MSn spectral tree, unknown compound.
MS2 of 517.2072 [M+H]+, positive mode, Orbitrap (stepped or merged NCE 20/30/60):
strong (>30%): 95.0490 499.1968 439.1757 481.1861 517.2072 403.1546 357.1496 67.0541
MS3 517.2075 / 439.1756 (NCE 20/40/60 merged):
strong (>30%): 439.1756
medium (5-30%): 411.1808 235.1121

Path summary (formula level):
C27H33O10+, minus C2H6O3 gives C25H27O7+
Assigned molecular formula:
C27H32O10
How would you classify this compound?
Lipids and lipid-like molecules > Fatty Acyls > Eicosanoids
Biosynthetic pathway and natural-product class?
Terpenoids; Triterpenoids
Predicted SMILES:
COC(=O)C(O)C1C2(C)CC3(O)C(C(=O)C2O)C24OC25CC(=O)OC(c2ccoc2)C5(C)CCC4C13C
Most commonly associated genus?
Khaya
